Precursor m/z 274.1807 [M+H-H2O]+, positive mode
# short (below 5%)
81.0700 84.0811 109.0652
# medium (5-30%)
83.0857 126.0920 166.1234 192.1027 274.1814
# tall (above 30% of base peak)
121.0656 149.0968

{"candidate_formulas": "C10H25N7OS (-0.5 ppm), C17H25NO3 (+1.9 ppm), C12H26ClN5O (+4.8 ppm), C11H26N5O2P (+5.4 ppm), C10H22FN7O2 (+7.2 ppm); 9 CHNOPSFCl formulas within 10 ppm", "formula": "C17H25NO3", "groups": "amide; alcohol; methoxy; benzene ring", "smiles": "COc1cccc(CC(C)NC(=O)CC2(O)CCCC2)c1", "instrument": "Bruker timsTOF Pro 2", "collision_energy": "20 eV", "ccs": "164.7"}
